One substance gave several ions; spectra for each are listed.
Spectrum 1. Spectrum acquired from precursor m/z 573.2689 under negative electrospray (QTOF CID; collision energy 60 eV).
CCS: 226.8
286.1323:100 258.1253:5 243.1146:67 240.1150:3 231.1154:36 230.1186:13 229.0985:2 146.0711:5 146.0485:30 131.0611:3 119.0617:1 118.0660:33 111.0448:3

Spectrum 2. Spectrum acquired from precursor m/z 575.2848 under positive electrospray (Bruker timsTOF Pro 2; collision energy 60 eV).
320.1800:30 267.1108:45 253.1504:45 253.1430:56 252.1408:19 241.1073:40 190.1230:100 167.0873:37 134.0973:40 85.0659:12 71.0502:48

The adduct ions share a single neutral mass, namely 287.1381 from 573.2689 as [2M-H]-; 287.1388 from 575.2848 as [2M+H]+.
Which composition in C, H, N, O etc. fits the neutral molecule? C14H17N5O2
Product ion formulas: from the [2M-H]- precursor, 286.1323 C14H16N5O2-, 118.0660 C8H8N-
Assigned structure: O=C(Nc1cccc(Cc2nn[nH]n2)c1)C1CCCCO1
